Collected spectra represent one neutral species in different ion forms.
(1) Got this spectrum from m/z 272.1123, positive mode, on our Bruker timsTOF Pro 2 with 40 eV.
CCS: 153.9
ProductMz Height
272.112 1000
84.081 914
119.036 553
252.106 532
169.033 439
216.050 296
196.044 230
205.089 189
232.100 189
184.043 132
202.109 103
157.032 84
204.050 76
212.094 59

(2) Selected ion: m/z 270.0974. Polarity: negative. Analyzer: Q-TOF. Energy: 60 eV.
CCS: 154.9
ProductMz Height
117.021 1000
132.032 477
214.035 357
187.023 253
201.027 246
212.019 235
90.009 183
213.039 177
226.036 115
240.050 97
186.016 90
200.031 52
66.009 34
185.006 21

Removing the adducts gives 271.1050 from 272.1123 as [M+H]+; 271.1047 from 270.0974 as [M-H]-.
Q: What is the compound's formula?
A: C11H12F3N5
Q: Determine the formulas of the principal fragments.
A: from the [M-H]- precursor, 214.035 C7H3F3N5-, 212.019 C7HF3N5-, 187.023 C6H2F3N4-, 132.032 C5H2N5-, 117.021 C5HN4-
Q: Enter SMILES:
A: FC(F)(F)c1nc(N2CCCCC2)c2[nH]cnc2n1
